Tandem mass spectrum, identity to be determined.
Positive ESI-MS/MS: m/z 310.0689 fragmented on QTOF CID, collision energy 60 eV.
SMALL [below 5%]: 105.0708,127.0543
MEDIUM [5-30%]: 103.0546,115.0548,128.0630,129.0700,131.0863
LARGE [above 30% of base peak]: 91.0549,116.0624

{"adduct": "[M+H]+", "formula": "C13H15N3O2S2", "groups": "aniline nitrogen, sulfonamide, benzene ring", "smiles": "Cc1nnc(NS(=O)(=O)c2ccc3c(c2)CCCC3)s1", "name": "N-(5-methyl-1,3,4-thiadiazol-2-yl)-5,6,7,8-tetrahydronaphthalene-2-sulfonamide"}
